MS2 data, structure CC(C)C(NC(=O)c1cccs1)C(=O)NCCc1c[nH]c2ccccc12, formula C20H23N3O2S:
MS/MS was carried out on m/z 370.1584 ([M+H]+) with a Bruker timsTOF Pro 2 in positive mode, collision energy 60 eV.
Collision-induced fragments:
- Intense [over 30%]: 110.991,144.082
- Moderate [5 to 30%]: 117.068,143.074
- Faint [up to 5%]: 127.055,115.055,82.995
CCS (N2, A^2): 178.8
